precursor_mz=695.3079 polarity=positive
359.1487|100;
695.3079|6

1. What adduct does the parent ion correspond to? [2M+Na]+
2. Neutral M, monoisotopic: 336.1586
3. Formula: C19H20N4O2
4. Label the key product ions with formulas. 359.1487 C19H20N4NaO2+
5. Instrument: Bruker timsTOF Pro 2
6. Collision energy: 20 eV
7. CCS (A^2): 266.8
